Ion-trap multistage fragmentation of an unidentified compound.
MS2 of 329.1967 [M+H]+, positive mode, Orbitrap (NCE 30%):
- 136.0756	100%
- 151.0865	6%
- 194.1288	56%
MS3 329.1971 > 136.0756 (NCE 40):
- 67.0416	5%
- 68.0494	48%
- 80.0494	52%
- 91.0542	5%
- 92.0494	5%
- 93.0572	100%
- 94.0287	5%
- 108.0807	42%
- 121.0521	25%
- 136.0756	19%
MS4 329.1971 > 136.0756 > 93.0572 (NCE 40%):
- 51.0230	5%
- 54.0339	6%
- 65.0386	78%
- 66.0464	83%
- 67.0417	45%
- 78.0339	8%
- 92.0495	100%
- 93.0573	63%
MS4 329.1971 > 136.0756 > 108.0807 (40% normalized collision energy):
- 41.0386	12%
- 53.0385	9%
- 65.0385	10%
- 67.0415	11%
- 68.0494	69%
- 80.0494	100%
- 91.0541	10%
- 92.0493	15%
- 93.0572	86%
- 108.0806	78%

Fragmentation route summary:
C18H25N4O2+ -(C10H15N3O)-> C8H10NO+ -(C2H3O)-> C6H7N+
C18H25N4O2+ -(C10H15N3O)-> C8H10NO+ -(CO)-> C7H10N+
Elemental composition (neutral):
C18H24N4O2
Please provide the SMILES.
c1cnc(N2CCN(C(=O)c3cc[nH]c3C(C)C)CC2)cc1OC
